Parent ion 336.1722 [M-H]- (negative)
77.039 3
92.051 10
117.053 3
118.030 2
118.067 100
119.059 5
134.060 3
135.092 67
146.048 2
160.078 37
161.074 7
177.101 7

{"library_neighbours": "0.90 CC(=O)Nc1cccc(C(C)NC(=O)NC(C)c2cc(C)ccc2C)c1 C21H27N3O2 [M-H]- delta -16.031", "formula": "C20H23N3O2", "rdbe": "11", "smiles": "CC(=O)Nc1cccc(C(C)NC(=O)NC2CCc3ccccc32)c1", "instrument": "Bruker timsTOF Pro 2", "collision_energy": "60 eV", "ccs": "181.8"}
